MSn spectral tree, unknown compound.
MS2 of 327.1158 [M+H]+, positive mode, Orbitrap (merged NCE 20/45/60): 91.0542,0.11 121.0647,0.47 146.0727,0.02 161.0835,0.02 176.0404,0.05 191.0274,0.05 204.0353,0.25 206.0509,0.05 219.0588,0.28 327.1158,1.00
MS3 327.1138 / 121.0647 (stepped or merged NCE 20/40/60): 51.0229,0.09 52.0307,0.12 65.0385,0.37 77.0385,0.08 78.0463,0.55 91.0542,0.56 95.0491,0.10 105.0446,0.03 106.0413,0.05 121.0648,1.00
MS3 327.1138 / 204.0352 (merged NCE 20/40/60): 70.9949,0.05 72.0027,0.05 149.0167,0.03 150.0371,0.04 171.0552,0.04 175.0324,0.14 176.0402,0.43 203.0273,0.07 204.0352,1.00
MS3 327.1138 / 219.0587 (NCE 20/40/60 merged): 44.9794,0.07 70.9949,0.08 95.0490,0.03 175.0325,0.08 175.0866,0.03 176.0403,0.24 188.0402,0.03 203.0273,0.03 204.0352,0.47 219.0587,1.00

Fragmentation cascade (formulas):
C18H19N2O2S+, minus C10H10N2OS gives C8H9O+
C18H19N2O2S+, minus C8H11O gives C10H8N2OS+
C18H19N2O2S+, minus C7H8O gives C11H11N2OS+
Q: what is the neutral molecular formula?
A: C18H18N2O2S
Q: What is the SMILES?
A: c1(Nc2nc(Cc3cccc(OC)c3)cs2)ccc(OC)cc1
